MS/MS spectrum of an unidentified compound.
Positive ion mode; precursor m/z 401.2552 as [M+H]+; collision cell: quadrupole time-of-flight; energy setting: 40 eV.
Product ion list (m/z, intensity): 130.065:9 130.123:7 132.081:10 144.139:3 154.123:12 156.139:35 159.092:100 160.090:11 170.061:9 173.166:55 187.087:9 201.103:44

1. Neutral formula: C22H32N4O3
2. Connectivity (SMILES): c1ccc2c(CC(NC(C)=O)C(=O)NCC3CN(CC(C)C)CCO3)c[nH]c2c1
